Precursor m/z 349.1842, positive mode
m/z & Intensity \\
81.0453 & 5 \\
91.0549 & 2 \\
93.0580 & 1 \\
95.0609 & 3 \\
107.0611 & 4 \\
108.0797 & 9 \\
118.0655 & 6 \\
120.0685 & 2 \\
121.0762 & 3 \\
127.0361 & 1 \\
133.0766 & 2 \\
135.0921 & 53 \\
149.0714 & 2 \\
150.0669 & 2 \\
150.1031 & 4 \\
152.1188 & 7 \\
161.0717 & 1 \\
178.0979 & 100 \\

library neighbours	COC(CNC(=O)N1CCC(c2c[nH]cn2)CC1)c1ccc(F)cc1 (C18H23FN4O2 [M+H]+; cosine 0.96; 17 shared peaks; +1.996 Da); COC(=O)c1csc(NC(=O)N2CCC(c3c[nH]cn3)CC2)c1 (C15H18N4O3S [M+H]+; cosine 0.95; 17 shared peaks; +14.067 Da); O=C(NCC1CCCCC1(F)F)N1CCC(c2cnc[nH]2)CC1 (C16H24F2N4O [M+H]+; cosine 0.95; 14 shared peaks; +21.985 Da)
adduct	[M+H]+
neutral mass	348.1762
candidate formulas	C10H24ClF3N8 (+1.3 ppm), C18H22F2N4O (+2.2 ppm), C21H21FN4 (+5.5 ppm); 44 CHNOPSFCl formulas within 10 ppm
formula	C18H22F2N4O
precursor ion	C18H23F2N4O+
groups	urea, benzene ring, piperidine, imidazole, aryl fluoride
smiles	CC(CNC(=O)N1CCC(c2c[nH]cn2)CC1)c1ccc(F)cc1F
instrument	Bruker timsTOF Pro 2
collision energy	40 eV
ccs	173.9
